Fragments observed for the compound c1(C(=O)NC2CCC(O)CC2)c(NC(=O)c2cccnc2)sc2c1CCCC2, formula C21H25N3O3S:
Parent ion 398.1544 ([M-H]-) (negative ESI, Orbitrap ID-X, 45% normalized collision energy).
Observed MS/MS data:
medium: 151.0454 [C8H9NS-] / 175.0508 / 282.0699 [C15H12N3OS-]
tall: 122.0242 / 178.0324 [C9H8NOS-] / 219.1134 / 239.0643 [C14H11N2S-] / 257.0749 [C14H13N2OS-] / 398.1542 [C21H24N3O3S-]
